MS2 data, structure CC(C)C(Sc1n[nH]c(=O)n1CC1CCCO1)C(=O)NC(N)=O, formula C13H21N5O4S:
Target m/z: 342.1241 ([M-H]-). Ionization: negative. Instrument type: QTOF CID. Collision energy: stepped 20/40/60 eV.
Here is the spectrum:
**weak (0-5%)** 172.054 [C6H10N3OS-]	254.096 [C11H16N3O2S-]	72.986	99.031
**medium (5-30%)** 200.050 [C7H10N3O2S-]	282.090 [C12H16N3O3S-]
**strong (30-100%)** 199.042	299.119 [C12H19N4O3S-]
CCS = 184.6
